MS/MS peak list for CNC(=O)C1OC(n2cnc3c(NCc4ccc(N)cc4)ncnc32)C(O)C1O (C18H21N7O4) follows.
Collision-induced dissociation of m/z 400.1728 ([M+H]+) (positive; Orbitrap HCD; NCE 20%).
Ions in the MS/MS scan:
{"moz": [106.0647, 136.0613, 148.0613, 241.1196, 264.0730, 295.1153, 369.1299, 400.1736], "relInt": [1.00, 0.09, 0.05, 0.26, 0.17, 0.55, 0.02, 0.26]}
